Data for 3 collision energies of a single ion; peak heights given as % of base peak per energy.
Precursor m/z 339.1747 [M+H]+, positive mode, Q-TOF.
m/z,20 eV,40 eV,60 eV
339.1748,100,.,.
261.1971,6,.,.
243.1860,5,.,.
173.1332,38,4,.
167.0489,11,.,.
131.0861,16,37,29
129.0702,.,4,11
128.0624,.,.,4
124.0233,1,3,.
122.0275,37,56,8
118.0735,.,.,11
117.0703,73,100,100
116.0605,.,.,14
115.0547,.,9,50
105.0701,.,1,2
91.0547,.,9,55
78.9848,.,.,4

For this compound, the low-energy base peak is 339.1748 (C17H27N2O3S+) and the high-energy base peak is 117.0703 (C9H9+).
Q: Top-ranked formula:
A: C17H26N2O3S
Q: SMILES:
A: CC(C)C1CC(CNC(=O)CN(C)S(C)(=O)=O)c2ccccc21
